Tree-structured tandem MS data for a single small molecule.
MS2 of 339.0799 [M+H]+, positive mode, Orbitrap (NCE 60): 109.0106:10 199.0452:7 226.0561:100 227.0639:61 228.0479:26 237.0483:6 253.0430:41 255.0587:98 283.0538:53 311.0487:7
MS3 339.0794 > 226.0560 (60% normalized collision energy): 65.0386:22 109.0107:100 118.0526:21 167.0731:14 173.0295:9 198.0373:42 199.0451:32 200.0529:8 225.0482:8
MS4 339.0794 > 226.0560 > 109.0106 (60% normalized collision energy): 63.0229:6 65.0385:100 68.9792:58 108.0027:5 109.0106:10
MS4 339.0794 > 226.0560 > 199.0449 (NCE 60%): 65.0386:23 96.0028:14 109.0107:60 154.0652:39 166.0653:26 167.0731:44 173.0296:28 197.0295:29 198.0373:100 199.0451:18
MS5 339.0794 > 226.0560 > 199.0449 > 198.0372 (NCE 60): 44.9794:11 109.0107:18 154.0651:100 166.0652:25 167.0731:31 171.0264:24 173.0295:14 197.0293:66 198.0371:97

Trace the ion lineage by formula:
C18H15N2O3S+ -(C5H5O3)-> C13H10N2S+ -(CHN)-> C12H9NS+ -(H)-> C12H8NS+
{"formula": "C18H14N2O3S", "smiles": "O=C(Nc1ccc(-c2nc3ccccc3s2)cc1)C1=COCCO1"}
